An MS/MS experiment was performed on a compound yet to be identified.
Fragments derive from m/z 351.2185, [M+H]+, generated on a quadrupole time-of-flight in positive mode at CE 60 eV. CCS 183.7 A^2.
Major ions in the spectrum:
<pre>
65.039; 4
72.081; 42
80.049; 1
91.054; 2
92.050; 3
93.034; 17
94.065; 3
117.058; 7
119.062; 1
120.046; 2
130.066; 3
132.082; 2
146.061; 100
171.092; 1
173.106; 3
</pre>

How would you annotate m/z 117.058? C8H7N+. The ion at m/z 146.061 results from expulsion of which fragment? C12H19N3. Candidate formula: C21H26N4O. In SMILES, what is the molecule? CC(c1nc2ccccc2o1)N(C)CC1CCN(C)C1c1cccnc1.
